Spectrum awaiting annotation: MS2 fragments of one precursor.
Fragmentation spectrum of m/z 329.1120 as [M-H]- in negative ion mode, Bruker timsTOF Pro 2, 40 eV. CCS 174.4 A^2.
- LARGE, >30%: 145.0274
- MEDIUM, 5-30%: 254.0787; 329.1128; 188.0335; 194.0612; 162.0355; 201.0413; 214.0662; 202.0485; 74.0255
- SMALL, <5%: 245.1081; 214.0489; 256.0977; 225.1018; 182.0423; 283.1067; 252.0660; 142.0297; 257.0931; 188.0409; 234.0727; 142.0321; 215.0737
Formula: C15H17F3N2O3
Smiles: CC1(NCC(=O)O)CCN(C(=O)c2cccc(C(F)(F)F)c2)C1
